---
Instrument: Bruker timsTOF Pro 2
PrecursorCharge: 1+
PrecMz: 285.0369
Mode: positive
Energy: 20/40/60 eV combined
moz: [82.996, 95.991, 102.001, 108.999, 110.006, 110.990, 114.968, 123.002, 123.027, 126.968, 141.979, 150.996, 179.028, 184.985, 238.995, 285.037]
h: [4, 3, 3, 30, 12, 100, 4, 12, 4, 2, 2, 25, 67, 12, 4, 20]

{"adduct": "[M+H]+", "precursor_ion": "C11H13N2O3S2+", "formula": "C11H12N2O3S2", "rdbe": "7", "groups": "ester, thioether, thiophene", "smiles": "CCOC(=O)C(C)Sc1nnc(-c2cccs2)o1"}
